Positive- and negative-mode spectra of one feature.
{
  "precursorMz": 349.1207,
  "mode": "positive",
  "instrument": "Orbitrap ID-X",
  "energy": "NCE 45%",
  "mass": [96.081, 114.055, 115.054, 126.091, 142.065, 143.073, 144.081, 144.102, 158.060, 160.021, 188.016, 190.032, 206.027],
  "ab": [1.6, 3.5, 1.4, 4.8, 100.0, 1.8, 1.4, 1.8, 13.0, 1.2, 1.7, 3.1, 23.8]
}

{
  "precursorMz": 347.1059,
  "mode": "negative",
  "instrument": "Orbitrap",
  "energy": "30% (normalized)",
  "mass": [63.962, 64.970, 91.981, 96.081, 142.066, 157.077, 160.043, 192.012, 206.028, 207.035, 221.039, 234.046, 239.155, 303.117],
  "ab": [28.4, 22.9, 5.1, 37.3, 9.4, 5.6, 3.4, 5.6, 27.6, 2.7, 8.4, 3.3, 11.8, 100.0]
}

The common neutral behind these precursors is 348.1134 from 349.1207 as [M+H]+, 348.1132 from 347.1059 as [M-H]-.
FORMULA: C17H20N2O4S
FRAGMENTS: from the [M+H]+ precursor, 206.027 C10H8NO2S+; 190.032 C10H8NOS+; 142.065 C10H8N+; 126.091 C7H12NO+; 114.055 C5H8NO2+
SMILES: CCC1C(C(=O)O)CCN1S(=O)(=O)c1c(C)ccc2cccnc12
